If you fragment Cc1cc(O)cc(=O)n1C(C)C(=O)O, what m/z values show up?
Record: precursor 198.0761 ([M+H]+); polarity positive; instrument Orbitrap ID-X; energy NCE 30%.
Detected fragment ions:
Mass	Abundance	Ion
69.033	8
84.044	21	C4H6NO+
110.060	15	C6H8NO+
126.055	5	C6H8NO2+
152.070	100	C8H10NO2+
180.065	41	C9H10NO3+
